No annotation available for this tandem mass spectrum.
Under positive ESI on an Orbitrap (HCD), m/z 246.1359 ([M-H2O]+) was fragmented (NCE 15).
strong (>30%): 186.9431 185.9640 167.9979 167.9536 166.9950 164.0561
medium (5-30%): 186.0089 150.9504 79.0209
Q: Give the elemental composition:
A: C14H20N2O3
Q: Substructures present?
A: amide; alcohol; pyridine
Q: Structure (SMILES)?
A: Cc1cc(=O)c(C(=O)NC(C)(C)CO)cn1C1CC1
Q: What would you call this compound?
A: 1-cyclopropyl-N-(1-hydroxy-2-methylpropan-2-yl)-6-methyl-4-oxo-1,4-dihydropyridine-3-carboxamide
